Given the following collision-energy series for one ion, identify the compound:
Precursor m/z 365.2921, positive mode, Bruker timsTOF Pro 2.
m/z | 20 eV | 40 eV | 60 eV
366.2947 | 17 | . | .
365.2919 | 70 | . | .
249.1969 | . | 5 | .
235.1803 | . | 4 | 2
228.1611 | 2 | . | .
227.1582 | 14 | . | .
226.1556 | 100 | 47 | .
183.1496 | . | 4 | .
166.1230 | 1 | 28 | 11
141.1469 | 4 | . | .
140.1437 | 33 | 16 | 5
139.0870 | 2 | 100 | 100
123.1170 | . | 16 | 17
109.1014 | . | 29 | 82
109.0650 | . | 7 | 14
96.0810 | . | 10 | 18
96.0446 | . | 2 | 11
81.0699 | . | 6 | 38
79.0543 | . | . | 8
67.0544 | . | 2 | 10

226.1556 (C11H20N3O2+) is most intense at low collision energy but is overtaken by 139.0870 (C7H11N2O+) at high collision energy.
ADDUCT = [M+H]+
FORMULA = C20H36N4O2
SMILES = CCCNC(=O)CN1CCC(NC(=O)N2CC(C)(C)C3CCCC32)CC1
